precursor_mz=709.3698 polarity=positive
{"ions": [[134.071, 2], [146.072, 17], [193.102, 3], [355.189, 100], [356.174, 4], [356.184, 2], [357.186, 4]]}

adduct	[2M+H]+
formula	C18H22N6O2
fragments	355.189 C18H23N6O2+, 146.072 C8H8N3+
groups	amide, pyridine, pyrazole
smiles	n1(C)nc(C(=O)NCc2nnc3ccc(C)cn23)c2c1C(C)OC(C)C2
instrument	Bruker timsTOF Pro 2
collision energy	stepped 20/40/60 eV
